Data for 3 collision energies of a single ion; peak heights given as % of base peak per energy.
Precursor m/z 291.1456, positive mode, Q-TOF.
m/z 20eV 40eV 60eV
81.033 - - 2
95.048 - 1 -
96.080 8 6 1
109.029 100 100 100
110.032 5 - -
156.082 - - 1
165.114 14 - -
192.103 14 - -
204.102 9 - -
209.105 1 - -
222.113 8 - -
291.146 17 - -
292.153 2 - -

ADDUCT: [M+H]+
FORMULA: C14H18N4O3
SMILES: Cc1occc1C(=O)N1CCCC(O)(Cn2ccnn2)C1
NAME: 1-(2-methylfuran-3-carbonyl)-3-[(1H-1,2,3-triazol-1-yl)methyl]piperidin-3-ol
